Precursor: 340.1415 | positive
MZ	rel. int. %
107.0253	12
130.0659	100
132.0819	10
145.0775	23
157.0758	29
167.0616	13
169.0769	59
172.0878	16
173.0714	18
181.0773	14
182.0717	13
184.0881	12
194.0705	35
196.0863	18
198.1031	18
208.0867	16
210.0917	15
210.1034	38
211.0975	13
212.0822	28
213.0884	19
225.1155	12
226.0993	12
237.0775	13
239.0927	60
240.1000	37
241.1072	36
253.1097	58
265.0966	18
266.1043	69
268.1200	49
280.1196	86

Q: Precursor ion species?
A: [M+H]+
Q: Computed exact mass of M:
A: 339.1331
Q: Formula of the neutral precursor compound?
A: C17H17N5O3
Q: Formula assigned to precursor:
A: C17H18N5O3+
Q: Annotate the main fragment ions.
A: 280.1196 C15H14N5O+; 266.1043 C14H12N5O+; 253.1097 C14H13N4O+; 239.0927 C13H11N4O+; 130.0659 C9H8N+
Q: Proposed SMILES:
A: C1Cc2c(Nc3ncnc4onc(C)c34)cccc2N1C(=O)COC
Q: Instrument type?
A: Bruker timsTOF Pro 2
Q: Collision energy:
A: 40 eV
Q: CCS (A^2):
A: 185.3
